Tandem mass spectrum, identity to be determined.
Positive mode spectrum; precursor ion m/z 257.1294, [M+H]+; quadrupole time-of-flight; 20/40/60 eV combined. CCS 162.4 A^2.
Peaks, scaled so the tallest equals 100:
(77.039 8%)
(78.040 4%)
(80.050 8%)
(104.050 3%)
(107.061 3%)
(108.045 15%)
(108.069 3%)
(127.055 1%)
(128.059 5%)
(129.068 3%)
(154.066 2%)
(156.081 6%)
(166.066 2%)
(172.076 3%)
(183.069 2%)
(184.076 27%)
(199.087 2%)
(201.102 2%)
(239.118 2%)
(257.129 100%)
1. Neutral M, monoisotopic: 256.1212
2. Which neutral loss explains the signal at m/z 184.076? C3H7NO
3. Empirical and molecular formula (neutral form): C15H16N2O2
4. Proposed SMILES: CCC(=O)NCc1ccc(Oc2ccccc2)nc1
